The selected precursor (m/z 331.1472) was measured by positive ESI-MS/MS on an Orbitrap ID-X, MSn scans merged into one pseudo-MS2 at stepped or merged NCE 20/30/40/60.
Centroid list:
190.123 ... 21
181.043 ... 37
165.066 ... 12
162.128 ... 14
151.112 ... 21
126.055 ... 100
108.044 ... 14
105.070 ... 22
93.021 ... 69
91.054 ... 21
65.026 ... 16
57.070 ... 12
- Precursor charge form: [M+H]+
- What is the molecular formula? C18H22N2O2S
- Predicted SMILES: COc1cccc(N(C)C(=S)Oc2cccc(C(C)(C)C)c2)n1
- What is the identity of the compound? Pyributicarb
